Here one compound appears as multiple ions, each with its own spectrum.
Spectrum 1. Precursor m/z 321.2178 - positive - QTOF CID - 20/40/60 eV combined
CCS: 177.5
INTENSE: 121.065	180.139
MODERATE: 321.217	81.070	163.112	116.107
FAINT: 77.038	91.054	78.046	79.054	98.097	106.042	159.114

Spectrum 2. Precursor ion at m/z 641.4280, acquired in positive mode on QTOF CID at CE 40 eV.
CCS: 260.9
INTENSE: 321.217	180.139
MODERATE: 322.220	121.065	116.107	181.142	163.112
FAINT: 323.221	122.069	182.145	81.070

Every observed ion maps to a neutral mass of 320.2105 from 321.2178 as [M+H]+; 320.2104 from 641.4280 as [2M+H]+.
Formula	C18H28N2O3
Fragments	from the [2M+H]+ precursor, 321.217 C18H29N2O3+, 180.139 C11H18NO+, 163.112 C11H15O+, 121.065 C8H9O+, 116.107 C6H14NO+
Smiles	CC(CCc1ccc(OC)cc1)NC(=O)NC1CCC(O)CC1
